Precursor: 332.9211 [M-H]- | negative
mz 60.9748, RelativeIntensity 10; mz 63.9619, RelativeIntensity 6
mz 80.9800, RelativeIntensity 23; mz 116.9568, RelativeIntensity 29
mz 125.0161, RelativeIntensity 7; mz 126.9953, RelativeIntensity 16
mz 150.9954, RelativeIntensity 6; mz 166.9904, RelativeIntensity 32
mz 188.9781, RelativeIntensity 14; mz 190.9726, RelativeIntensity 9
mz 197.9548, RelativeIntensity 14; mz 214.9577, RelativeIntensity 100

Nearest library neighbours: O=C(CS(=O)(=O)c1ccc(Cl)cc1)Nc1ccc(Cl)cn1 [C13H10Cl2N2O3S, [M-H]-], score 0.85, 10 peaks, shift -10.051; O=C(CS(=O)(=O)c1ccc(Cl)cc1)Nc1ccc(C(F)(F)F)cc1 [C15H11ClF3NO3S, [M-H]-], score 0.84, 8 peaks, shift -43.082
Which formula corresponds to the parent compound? C12H8Cl2O3S2
Connectivity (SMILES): O=C(CS(=O)(=O)c1ccc(Cl)cc1)c1ccc(Cl)s1
Instrument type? Orbitrap ID-X
Collision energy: NCE 60
